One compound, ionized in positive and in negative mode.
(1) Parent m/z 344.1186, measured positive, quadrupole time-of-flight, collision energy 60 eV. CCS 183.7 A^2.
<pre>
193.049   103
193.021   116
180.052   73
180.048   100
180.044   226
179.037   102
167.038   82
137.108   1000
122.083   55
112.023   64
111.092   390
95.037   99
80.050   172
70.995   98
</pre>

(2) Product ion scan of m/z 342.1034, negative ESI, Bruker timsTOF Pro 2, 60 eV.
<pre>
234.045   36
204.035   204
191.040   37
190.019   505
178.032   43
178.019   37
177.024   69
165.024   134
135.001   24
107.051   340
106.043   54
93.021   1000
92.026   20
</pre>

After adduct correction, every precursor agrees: 343.1113 from 344.1186 as [M+H]+; 343.1107 from 342.1034 as [M-H]-.
Formula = C16H17N5O2S
Fragments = from the [M+H]+ precursor, 167.038 C6H7N4S+
Smiles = Cc1cccc(OCCNC(=O)c2sc(-c3nnc[nH]3)nc2C)c1
